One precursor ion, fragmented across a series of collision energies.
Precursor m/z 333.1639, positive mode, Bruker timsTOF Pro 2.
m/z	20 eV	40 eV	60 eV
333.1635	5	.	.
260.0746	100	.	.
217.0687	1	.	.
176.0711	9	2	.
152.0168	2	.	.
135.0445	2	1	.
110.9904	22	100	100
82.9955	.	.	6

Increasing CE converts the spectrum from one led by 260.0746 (C14H14NO2S+) to one led by 110.9904 (C5H3OS+).
What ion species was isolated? [M+H]+. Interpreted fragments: 260.0746 C14H14NO2S+; 110.9904 C5H3OS+. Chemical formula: C18H24N2O2S. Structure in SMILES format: CCN(CC)C(CNC(=O)c1cccs1)c1cccc(OC)c1.
